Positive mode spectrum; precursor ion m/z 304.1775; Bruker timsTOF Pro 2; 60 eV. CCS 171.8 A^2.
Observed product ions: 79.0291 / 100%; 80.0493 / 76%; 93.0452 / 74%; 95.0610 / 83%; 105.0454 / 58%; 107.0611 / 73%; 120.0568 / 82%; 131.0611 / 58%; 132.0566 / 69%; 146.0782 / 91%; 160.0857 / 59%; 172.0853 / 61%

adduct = [M+H]+
formula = C15H21N5O2
smiles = COCC1CN(c2ccc(-n3nc(C)cc3C)nn2)CCO1
